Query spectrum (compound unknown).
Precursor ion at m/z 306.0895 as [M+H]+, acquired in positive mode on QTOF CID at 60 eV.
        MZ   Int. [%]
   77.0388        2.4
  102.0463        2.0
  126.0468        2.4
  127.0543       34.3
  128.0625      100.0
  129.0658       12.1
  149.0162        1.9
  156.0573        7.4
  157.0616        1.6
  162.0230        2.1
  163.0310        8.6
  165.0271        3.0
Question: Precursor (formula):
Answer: C16H17ClNO3+
Question: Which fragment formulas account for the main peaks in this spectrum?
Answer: 163.0310 C10H8Cl+, 128.0625 C10H8+, 127.0543 C10H7+
Question: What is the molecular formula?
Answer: C16H16ClNO3
Question: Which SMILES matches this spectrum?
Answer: O=C(O)C1CCN(C(=O)C2C3Cc4c(Cl)cccc4C32)C1
